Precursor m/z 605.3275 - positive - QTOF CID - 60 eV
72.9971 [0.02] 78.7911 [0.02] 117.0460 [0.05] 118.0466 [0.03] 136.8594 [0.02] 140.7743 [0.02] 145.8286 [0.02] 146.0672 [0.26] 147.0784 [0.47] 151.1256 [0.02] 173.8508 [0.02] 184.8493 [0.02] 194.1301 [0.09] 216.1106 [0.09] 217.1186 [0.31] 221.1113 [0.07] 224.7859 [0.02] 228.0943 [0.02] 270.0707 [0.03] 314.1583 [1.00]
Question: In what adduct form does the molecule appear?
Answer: [2M+Na]+
Question: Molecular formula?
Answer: C14H21N5O2
Question: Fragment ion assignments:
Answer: 314.1583 C14H21N5NaO2+, 216.1106 C10H15N3NaO+, 194.1301 C10H16N3O+, 117.0460 C7H5N2+
Question: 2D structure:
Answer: Cc1c[nH]nc1CN(C)C1COCC1Oc1cnn(C)c1
